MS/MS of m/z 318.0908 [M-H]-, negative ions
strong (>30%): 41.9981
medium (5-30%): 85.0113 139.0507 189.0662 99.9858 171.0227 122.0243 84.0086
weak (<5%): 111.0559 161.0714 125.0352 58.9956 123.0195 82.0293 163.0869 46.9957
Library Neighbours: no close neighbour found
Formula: C15H17N3O3S
Smiles: C1SCCC12NC(=O)N(CC(=O)NCc1ccccc1)C2=O
Instrument: Orbitrap ID-X
Collision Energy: NCE 60
